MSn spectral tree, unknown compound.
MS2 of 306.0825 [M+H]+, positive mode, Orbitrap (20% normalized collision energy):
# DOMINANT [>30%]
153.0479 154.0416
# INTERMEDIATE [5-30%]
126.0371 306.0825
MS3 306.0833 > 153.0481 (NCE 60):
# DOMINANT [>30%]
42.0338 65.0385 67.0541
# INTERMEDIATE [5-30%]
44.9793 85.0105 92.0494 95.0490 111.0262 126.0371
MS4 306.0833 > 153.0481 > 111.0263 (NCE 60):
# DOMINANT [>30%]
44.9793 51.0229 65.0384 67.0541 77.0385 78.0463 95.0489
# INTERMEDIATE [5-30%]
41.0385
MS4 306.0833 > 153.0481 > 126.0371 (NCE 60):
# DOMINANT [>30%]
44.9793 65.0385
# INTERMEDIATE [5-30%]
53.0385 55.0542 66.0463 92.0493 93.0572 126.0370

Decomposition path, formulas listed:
C15H17ClN3S+ -(C8H8ClN)-> C7H9N2S+ -(CH2N2)-> C6H7S+
C15H17ClN3S+ -(C8H8ClN)-> C7H9N2S+ -(CHN)-> C6H8NS+
Question: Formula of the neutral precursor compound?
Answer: C15H16ClN3S
Question: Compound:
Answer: 4,5,6,7-tetrahydro-1,3-benzothiazol-2(3H)-one [1-(4-chlorophenyl)ethylidene]hydrazone
Question: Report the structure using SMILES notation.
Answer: CC(=NNc1nc2c(s1)CCCC2)c1ccc(Cl)cc1
